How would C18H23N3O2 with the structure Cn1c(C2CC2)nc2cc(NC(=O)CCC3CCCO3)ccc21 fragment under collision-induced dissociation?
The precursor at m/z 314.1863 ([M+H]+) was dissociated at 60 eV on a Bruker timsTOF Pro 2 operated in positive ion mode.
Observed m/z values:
{"moz": [228.1140, 214.0982, 188.1182, 187.1107, 186.1042, 172.0873, 156.0686, 147.0796, 146.0724, 145.0746, 132.0669],
 "relInt": [11, 10, 32, 47, 18, 100, 5, 43, 21, 13, 5]}
